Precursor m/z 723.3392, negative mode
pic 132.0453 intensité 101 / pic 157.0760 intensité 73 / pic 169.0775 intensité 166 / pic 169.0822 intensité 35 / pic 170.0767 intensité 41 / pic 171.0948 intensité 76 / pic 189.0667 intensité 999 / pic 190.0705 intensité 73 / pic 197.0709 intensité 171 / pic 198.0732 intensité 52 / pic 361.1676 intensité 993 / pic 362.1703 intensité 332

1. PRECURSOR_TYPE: [2M-H]-
2. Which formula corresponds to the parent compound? C21H22N4O2
3. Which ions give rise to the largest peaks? 361.1676 C21H21N4O2-; 197.0709 C12H9N2O-; 189.0667 C10H9N2O2-; 169.0775 C11H9N2-; 132.0453 C8H6NO-
4. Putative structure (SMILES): N(C)C(=O)c1cccc(NC(=O)Cn2c(C3CC3)nc3ccccc32)c1C
5. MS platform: Bruker timsTOF Pro 2
6. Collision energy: 60 eV
7. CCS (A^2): 261.4
